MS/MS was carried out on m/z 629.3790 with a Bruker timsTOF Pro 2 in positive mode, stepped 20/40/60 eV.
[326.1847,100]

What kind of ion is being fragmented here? [2M+Na]+
What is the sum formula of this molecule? C17H25N3O2
Precursor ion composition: C34H50N6NaO4+
Annotate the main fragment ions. 326.1847 C17H25N3NaO2+
